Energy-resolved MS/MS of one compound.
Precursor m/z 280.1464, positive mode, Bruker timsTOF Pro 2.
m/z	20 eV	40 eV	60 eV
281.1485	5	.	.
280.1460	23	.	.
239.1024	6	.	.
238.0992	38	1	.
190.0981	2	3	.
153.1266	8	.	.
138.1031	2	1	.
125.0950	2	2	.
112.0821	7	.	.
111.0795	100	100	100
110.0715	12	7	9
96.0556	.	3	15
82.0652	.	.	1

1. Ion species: [M+H]+
2. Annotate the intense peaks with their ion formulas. 238.0992 C11H13FN3O2+; 110.0715 C5H8N3+; 96.0556 C4H6N3+
3. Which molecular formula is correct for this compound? C14H18FN3O2
4. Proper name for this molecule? 3-{[4-fluoro-2-(propan-2-yloxy)phenoxy]methyl}-4,5-dimethyl-4H-1,2,4-triazole
5. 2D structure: Cc1nnc(COc2ccc(F)cc2OC(C)C)n1C
